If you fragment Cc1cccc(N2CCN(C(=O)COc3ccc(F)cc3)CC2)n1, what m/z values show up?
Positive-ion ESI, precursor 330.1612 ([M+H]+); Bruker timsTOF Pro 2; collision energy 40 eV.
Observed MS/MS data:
{"x": [85.0529,92.0502,95.0299,97.0454,108.0690,109.0764,121.0766,125.0402,133.0765,135.0921,147.0916,148.0637,161.1076,162.1062,173.0956,176.1189,178.0984,178.1346,196.0773], "rel": [0.12,0.11,0.05,0.05,0.06,0.09,1.00,0.15,0.66,0.49,0.04,0.02,0.08,0.02,0.03,0.04,0.03,0.04,0.05]}
CCS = 170.7
